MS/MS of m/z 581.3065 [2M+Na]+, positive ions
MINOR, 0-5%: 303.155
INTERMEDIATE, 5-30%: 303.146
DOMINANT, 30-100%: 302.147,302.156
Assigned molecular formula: C14H21N3O3
Instrument: Bruker timsTOF Pro 2
CE: 60 eV
CCS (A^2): 233.1
